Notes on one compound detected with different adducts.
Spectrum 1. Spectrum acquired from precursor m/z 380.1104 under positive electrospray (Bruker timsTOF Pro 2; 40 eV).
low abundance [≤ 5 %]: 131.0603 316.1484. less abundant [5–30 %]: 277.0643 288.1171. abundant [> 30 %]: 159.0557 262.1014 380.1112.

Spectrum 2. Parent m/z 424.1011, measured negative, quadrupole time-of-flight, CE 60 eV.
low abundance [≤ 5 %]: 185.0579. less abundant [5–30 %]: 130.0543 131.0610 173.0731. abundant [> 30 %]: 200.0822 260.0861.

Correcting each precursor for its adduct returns 379.1031 from 380.1104 as [M+H]+, 379.1029 from 424.1011 as [M+HCOO]-.
Formula	C17H21N3O3S2
Fragments	from the [M+H]+ precursor, 288.1171 C15H18N3OS+, 277.0643 C13H13N2O3S+, 262.1014 C13H16N3OS+, 159.0557 C9H7N2O+
Smiles	O=S1(=O)CCC(n2c(C)nc3cc(C(=O)N4CCSCC4)ccc32)C1
